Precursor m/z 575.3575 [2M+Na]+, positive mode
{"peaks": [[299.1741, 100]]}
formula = C16H24N2O2
fragments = 299.1741 C16H24N2NaO2+
name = 2-(3,3-diethylazetidine-1-carbonyl)-5-(propan-2-yloxy)pyridine
smiles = CCC1(CC)CN(C(=O)c2ccc(OC(C)C)cn2)C1
instrument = Bruker timsTOF Pro 2
collision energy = 40 eV
ccs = 263.2
